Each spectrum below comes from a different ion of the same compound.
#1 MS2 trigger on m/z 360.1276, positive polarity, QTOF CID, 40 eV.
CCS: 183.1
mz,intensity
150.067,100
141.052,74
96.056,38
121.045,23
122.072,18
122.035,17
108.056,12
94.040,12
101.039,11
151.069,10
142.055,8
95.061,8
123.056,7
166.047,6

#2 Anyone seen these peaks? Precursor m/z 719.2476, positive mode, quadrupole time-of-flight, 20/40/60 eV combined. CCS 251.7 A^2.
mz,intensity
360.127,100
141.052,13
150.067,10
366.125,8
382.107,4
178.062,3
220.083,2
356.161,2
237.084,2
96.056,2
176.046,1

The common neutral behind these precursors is 359.1203 from 360.1276 as [M+H]+; 359.1202 from 719.2476 as [2M+H]+.
What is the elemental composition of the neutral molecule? C17H15F2N5O2. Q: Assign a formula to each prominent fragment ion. from the [2M+H]+ precursor, 360.127 C17H16F2N5O2+; 150.067 C7H8N3O+. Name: 4-{3-[1-(2,6-difluorophenyl)ethyl]-1,2,4-oxadiazol-5-yl}-1-(1H-pyrazol-4-yl)pyrrolidin-2-one. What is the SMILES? C1(=O)CC(c2nc(C(C)c3c(F)cccc3F)no2)CN1c1cn[nH]c1.
